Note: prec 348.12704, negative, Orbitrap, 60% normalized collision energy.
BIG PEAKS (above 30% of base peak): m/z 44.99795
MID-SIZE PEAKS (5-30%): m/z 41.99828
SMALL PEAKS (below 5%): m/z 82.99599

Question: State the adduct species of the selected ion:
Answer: [M+HCOO]-
Question: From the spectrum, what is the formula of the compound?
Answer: C17H21NO2S
Question: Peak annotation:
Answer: 82.99599 C4H3S-; 41.99828 CNO-
Question: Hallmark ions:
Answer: 41.99828 = cyanate
Question: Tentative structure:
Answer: CCC(C(=O)NCCC(O)c1cccs1)c1ccccc1
